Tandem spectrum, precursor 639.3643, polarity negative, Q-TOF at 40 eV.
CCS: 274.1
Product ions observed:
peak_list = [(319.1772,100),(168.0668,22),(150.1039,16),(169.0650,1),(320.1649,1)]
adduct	[2M-H]-
formula	C16H24N4O3
fragments	319.1772 C16H23N4O3-; 168.0668 C8H10NO3-; 150.1039 C8H12N3-
name	4-{[(2-tert-butylpyrimidin-5-yl)carbamoyl]amino}cyclohexane-1-carboxylic acid
smiles	CC(C)(C)c1ncc(NC(=O)NC2CCC(C(=O)O)CC2)cn1
